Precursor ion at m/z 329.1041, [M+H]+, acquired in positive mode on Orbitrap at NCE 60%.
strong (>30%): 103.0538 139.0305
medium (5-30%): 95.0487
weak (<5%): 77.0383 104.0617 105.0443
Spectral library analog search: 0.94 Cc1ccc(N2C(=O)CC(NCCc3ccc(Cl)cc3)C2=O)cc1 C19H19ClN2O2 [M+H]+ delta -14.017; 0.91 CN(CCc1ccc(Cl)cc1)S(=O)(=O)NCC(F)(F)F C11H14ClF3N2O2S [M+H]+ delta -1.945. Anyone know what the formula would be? C18H17ClN2O2. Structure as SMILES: O=C1CC(NCCc2ccccc2Cl)C(=O)N1c1ccccc1.
